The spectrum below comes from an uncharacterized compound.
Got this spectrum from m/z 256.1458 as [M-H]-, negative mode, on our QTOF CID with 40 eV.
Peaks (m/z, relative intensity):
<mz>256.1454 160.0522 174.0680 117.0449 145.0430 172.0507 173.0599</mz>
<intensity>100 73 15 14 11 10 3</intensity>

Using [M-H]-, the arithmetic 256.1458 + 1.0073 gives 257.1531 Da for M.
Exam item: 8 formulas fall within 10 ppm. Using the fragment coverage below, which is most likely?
C7H21ClFN7 -0.1 ppm, 79%
C15H19N3O +1.0 ppm, 91%
C13H24NO2P -5.4 ppm, 79%
C14H24ClNO -6.1 ppm, 81%
C8H16FN9 +7.0 ppm, 89%
Explained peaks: C15H19N3O ties C8H16FN9. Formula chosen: C15H19N3O (+1.0 ppm, RDBE 8).
Fragment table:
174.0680 C9H8N3O-, loss of C6H10
172.0507 C9H6N3O-, loss of C6H12
160.0522 C8H6N3O-, loss of C7H12
145.0430 C8H5N2O-, loss of C7H13N
117.0449 C7H5N2-, loss of C8H13NO
Pieces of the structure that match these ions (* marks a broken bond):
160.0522 *N(*)c1nc2ccccc2c(=O)[nH]1
145.0430 *c1nc2ccccc2c(=O)[nH]1
Structure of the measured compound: 2-(4-methylazepan-1-yl)-3,4-dihydroquinazolin-4-one, C15H19N3O, CC1CCCN(c2nc3ccccc3c(=O)[nH]2)CC1.
Stereochemistry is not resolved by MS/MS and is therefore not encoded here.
